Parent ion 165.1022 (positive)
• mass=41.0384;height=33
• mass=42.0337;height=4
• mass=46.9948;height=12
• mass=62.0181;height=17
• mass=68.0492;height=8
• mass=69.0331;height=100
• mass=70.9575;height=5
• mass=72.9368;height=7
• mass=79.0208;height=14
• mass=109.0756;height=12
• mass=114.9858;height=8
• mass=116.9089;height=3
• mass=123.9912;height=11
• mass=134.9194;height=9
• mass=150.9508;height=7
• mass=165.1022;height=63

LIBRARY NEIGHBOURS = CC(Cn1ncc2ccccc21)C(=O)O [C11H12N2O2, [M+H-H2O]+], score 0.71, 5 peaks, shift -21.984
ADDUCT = [M+H-H2O]+
NEUTRAL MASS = 182.1055
FORMULA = C9H14N2O2
GROUPS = carboxylic acid; pyrazole
SMILES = Cc1cc(C)n(CC(C)C(=O)O)n1
INSTRUMENT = Orbitrap ID-X
COLLISION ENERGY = merged NCE 20/30/60
